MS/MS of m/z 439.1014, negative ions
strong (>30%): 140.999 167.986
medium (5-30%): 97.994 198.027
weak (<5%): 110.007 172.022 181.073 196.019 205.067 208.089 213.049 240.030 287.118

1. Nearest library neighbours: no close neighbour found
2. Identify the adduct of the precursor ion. [M-H]-
3. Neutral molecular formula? C22H21ClN4O2S
4. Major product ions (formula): 213.049 C12H9N2S-, 167.986 C7H3ClNO2-
5. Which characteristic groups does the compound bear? amide, methoxy, tertiary amine, benzene ring, imidazole, thiazole, aryl chloride
6. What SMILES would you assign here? COc1ccc(Cl)cc1NC(=O)CN(C)Cc1c(-c2ccccc2)nc2sccn12
7. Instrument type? Bruker timsTOF Pro 2
8. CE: 60 eV
9. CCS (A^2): 215.8
